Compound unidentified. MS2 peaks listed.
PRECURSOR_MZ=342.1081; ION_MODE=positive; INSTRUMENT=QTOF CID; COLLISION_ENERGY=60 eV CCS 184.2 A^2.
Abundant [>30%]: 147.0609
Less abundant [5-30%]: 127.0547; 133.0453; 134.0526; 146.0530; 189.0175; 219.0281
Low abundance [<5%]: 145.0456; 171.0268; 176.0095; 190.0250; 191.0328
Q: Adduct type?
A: [M+H]+
Q: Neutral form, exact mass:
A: 341.0998
Q: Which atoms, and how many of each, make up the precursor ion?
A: C18H17FN3OS+
Q: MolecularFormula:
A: C18H16FN3OS
Q: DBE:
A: 12
Q: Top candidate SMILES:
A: Cc1sc(C(=O)N(C)Cc2cnccn2)cc1-c1ccc(F)cc1
